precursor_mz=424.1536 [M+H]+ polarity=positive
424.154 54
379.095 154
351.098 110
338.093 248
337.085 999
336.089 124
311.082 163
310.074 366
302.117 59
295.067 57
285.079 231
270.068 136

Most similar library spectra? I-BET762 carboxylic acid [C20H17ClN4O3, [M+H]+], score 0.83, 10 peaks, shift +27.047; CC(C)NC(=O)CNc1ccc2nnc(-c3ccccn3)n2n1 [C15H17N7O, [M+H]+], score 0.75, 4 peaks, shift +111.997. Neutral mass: 423.1462. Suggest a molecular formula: C22H22ClN5O2. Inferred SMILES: CCNC(=O)CC1N=C(c2ccc(Cl)cc2)c2cc(OC)ccc2-n2c(C)nnc21. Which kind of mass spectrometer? Orbitrap ID-X. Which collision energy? NCE 45%.
